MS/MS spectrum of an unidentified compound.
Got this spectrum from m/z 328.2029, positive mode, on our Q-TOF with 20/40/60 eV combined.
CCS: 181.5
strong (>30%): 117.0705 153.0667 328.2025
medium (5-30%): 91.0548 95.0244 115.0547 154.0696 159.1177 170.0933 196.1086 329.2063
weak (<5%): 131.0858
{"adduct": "[M+H]+", "formula": "C19H25N3O2", "smiles": "COCCn1ccc(C(=O)N2C(C)CC(c3ccccc3)C2C)n1", "name": "3-(2,5-dimethyl-3-phenylpyrrolidine-1-carbonyl)-1-(2-methoxyethyl)-1H-pyrazole"}
